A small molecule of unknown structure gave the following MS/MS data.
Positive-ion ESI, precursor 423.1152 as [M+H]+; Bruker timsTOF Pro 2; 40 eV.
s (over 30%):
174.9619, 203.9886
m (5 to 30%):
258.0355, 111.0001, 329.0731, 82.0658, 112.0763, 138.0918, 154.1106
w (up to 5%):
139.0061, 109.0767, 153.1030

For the [M+H]+ case the neutral comes to 423.1152 - 1.0073 = 422.1079 Da.
10 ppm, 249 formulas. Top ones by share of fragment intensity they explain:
C14H18F3N6O4P 0.0 ppm, 100%
C18H22N4O4S2 -0.8 ppm, 100%
C14H19FN4O10 -1.4 ppm, 100%
C20H23ClN2O4S +2.9 ppm, 100%
C20H23ClN2O4S and C18H22N4O4S2 tie on the fragments. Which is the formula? C20H23ClN2O4S (+2.9 ppm, RDBE 10).
Main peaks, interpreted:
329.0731 C14H18ClN2O3S+, loss of C6H6O
258.0355 C11H13ClNO2S+, loss of C9H11NO2
203.9886 C7H7ClNO2S+, loss of C13H17NO2
174.9619 C6H4ClO2S+, loss of C14H20N2O2
154.1106 C8H14N2O+, loss of C12H10ClO3S
138.0918 C8H12NO+, loss of C12H12ClNO3S
112.0763 C6H10NO+, loss of C14H14ClNO3S
111.0001 C6H4Cl+, loss of C14H20N2O4S
82.0658 C5H8N+, loss of C15H16ClNO4S
Fragment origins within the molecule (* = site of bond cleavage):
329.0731 *CCNC(=O)C1CCN(S(=O)(=O)c2ccc(Cl)cc2)CC1
258.0355 *C1CCN(S(=O)(=O)c2ccc(Cl)cc2)CC1
174.9619 *S(=O)(=O)c1ccc(Cl)cc1
154.1106 *CCNC(=O)C1CCN(*)CC1
We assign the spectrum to 1-(4-chlorobenzenesulfonyl)-N-(2-phenoxyethyl)piperidine-4-carboxamide, formula C20H23ClN2O4S, SMILES O=C(NCCOc1ccccc1)C1CCN(S(=O)(=O)c2ccc(Cl)cc2)CC1.
